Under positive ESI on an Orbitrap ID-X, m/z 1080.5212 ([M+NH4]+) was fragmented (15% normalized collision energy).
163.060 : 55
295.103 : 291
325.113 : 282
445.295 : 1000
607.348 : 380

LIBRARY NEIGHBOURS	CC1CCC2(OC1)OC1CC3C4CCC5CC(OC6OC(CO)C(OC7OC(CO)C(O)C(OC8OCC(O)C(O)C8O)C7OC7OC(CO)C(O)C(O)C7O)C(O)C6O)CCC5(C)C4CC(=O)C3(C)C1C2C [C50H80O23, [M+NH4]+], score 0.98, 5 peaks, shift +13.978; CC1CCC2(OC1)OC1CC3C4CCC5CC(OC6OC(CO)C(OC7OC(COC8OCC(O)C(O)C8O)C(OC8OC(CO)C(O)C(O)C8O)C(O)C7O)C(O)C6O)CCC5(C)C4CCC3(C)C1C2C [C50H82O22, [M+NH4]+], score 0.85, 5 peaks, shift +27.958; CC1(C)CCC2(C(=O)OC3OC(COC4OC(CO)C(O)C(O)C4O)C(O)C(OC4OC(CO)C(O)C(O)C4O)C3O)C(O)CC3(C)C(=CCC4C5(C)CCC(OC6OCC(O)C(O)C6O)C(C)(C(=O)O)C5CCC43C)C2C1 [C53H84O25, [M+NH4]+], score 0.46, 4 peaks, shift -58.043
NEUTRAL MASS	1062.4883
FORMULA	C50H78O24
CLASS	Lipids and lipid-like molecules > Steroids and steroid derivatives > Steroidal glycosides
SMILES	O1C2CC3C4CCC5CC(OC6OC(CO)C(OC7OC(CO)C(O)C(OC8OCC(O)C(O)C8O)C7OC7OC(CO)C(O)C(O)C7O)C(O)C6O)C(O)CC5(C)C4=CC(=O)C3(C)C2C(C)C12CCC(C)CO2
REPORTED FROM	Hosta sieboldii, Hosta longipes
